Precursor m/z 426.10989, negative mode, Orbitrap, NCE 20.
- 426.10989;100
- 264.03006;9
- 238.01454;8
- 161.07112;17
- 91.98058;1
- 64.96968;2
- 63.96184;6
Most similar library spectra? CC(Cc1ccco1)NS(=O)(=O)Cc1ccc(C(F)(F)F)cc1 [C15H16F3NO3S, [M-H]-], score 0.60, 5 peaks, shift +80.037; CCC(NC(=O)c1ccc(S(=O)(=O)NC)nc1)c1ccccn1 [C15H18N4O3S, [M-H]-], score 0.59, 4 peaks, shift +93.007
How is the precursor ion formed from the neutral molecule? [M-H]-
Q: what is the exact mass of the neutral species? 427.1177
Molecular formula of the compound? C19H20F3N3O3S
Which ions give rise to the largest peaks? 63.96184 O2S-
Identify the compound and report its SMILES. c1(-c2c(C)nn(CCNS(=O)(=O)Cc3ccc(C(F)(F)F)cc3)c2C)ccco1
